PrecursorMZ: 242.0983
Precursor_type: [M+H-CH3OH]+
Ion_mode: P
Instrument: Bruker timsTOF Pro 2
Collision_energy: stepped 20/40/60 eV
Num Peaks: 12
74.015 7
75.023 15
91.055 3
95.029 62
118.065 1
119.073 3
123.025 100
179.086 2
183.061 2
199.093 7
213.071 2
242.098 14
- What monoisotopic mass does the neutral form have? 273.1165
- Diagnostic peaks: 91.055 = benzyl/tropylium
- Determine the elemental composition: C16H16FNO2
- Anyone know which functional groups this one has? amide; methoxy; benzene ring; aryl fluoride
- Proposed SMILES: COCc1cccc(CNC(=O)c2ccc(F)cc2)c1
